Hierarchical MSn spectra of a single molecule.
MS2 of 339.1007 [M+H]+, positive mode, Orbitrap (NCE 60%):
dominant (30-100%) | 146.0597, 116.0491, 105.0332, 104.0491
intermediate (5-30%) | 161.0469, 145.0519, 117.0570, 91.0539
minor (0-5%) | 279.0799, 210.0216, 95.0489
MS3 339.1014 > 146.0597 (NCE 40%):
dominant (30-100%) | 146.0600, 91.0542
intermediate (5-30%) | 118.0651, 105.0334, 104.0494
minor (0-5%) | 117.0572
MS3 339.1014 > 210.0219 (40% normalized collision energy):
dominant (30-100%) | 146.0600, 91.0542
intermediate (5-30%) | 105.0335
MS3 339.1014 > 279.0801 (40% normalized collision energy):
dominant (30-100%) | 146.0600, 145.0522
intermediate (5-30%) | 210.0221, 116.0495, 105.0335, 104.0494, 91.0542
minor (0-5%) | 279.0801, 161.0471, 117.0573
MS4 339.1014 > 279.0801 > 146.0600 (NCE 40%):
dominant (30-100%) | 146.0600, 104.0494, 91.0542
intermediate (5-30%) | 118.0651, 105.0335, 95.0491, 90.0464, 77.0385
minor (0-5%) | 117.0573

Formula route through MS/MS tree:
C15H19N2O5S+ -(C6H11NO4S)-> C9H8NO+
C15H19N2O5S+ -(C6H11NO2)-> C9H8NO3S+
C15H19N2O5S+ -(C2H4O2)-> C13H15N2O3S+ -(C4H7NO2S)-> C9H8NO+
1. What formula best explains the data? C15H18N2O5S
2. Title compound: methyl (2S)-3-methyl-2-(2-phenyl-1,3-oxazole-5-sulfonamido)butanoate
3. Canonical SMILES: COC(=O)C(NS(=O)(=O)c1cnc(-c2ccccc2)o1)C(C)C
